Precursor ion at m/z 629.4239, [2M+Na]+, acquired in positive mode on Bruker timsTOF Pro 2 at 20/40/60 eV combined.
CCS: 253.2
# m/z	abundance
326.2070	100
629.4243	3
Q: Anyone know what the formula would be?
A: C15H25N7
Q: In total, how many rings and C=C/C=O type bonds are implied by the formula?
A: 7
